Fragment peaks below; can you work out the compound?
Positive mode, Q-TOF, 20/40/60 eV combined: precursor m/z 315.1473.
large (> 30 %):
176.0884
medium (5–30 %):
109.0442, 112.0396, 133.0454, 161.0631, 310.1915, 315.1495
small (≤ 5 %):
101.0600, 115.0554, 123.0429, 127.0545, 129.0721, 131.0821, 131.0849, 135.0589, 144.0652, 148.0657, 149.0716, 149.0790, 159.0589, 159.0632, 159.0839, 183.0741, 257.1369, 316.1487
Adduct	[M+Na]+
Formula	C16H21FN2O2
Smiles	N1C(=O)CCCC1C(=O)NC(CC)c1ccc(C)c(F)c1
